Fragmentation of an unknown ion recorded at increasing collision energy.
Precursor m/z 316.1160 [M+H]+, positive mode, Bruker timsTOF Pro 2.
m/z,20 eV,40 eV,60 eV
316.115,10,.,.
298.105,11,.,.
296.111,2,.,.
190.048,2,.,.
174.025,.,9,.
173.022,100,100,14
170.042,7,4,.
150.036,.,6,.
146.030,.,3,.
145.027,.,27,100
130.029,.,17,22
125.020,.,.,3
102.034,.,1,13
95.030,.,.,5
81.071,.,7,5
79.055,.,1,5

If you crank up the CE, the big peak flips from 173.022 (C8H4F3O+) to 145.027 (C7H4F3+).
1. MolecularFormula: C15H16F3NO3
2. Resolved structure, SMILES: C(=O)(O)C1CCC(NC(=O)c2ccccc2C(F)(F)F)CC1
